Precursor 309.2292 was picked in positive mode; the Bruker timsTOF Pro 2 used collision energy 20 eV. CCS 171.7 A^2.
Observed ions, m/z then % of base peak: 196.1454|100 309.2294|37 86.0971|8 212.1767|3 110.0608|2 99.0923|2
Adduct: [M+H]+
Formula: C16H28N4O2
Smiles: Cc1nc(CN2CCN(C(=O)C(N)C(C)(C)C)CC2)oc1C
